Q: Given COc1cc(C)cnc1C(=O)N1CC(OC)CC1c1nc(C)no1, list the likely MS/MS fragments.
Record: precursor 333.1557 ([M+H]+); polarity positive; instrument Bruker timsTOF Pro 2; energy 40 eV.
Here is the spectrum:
dominant | 92.0500
intermediate | 122.0606, 150.0556
